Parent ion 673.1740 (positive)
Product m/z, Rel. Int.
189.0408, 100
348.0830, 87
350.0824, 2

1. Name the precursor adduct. [2M+Na]+
2. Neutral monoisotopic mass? 325.0926
3. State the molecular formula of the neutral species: C16H14F3NO3
4. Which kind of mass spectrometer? Bruker timsTOF Pro 2
5. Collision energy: 40 eV
6. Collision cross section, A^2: 232.7
